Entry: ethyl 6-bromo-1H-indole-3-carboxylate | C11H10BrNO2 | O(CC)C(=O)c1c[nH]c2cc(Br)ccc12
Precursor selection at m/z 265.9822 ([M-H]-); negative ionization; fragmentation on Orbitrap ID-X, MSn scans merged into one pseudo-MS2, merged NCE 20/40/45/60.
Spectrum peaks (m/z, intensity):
# Major
78.9188 193.9608 265.9811
# Moderate
219.9402 237.9504
# Minor
192.9529
